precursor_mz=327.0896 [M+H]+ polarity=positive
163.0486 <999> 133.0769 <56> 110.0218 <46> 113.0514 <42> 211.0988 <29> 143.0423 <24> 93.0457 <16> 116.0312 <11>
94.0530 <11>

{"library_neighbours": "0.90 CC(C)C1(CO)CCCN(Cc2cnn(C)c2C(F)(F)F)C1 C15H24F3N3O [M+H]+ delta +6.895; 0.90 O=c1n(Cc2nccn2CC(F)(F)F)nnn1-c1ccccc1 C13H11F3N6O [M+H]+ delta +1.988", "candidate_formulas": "C18H15ClN2O2 (+0.4 ppm), C14H13F3N4S (+3.1 ppm), C14H19N2O3PS (-9.4 ppm); 81 CHNOPSFCl formulas within 10 ppm", "formula": "C14H13F3N4S", "smiles": "Cc1ccc2[nH]c(SCc3nccn3CC(F)(F)F)nc2c1", "name": "5-methyl-2-({[1-(2,2,2-trifluoroethyl)-1H-imidazol-2-yl]methyl}sulfanyl)-1H-1,3-benzodiazole", "instrument": "Bruker timsTOF Pro 2", "collision_energy": "60 eV", "ccs": "168.6"}
